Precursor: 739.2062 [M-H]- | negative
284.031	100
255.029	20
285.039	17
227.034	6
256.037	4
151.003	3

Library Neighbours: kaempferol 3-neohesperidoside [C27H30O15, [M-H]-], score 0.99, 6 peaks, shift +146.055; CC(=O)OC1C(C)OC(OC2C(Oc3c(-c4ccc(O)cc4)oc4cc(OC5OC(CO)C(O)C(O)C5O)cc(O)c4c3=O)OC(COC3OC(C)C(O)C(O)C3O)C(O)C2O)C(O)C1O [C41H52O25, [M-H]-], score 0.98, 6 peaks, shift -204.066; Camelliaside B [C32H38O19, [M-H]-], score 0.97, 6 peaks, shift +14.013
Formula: C33H40O19
Diagnostic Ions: 151.003 = flavonoid A-ring RDA ion (1,3A-)
Np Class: Shikimates and Phenylpropanoids > Flavonoids > Flavonols
Smiles: CC1OC(OCC2OC(Oc3c(-c4ccc(O)cc4)oc4cc(O)cc(O)c4c3=O)C(OC3OC(C)C(O)C(O)C3O)C(O)C2O)C(O)C(O)C1O
Name: Clitorin
Reported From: Lysimachia nummularia, Lysimachia fortunei, Lysimachia christinae, Ginkgo biloba, among others
Instrument: Orbitrap ID-X
Collision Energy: NCE 45%
